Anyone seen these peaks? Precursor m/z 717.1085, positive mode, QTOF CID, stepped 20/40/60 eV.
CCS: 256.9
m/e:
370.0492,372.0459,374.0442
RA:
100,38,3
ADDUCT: [2M+Na]+
FORMULA: C14H18ClNO5S
